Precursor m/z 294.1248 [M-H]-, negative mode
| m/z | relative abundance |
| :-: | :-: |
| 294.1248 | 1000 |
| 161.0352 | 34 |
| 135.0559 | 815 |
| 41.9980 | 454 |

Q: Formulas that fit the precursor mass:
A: C17H17N3O2 (0.0 ppm), C8H19FN7O2P (-0.4 ppm), C9H18F5N3O2 (+0.5 ppm), C9H19ClFN7O (-1.0 ppm), C11H23Cl2N5 (-3.3 ppm); 12 CHNOPSFCl formulas within 5 ppm
Q: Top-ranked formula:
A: C17H17N3O2
Q: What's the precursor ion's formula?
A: C17H16N3O2-
Q: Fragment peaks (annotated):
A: 161.0352 C8H5N2O2-; 135.0559 C7H7N2O-; 41.9980 CNO-
Q: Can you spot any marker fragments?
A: 41.9980 = cyanate
Q: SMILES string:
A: NC(=O)c1ccc(NC(=O)N2CCc3ccccc3C2)cc1
Q: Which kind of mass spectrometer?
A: Orbitrap ID-X
Q: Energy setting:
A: 20% (normalized)
